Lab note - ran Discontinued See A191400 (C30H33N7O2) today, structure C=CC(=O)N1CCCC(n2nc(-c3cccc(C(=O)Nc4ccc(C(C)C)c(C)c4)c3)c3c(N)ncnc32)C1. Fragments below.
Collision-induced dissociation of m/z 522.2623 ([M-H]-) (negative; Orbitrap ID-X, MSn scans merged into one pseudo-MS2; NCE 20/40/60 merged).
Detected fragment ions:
Mass	rel. int.
64.0065	7
140.0505	11
168.0566	10
183.0673	63
208.0624	7
210.0779	100
358.1655	28
522.2599	63
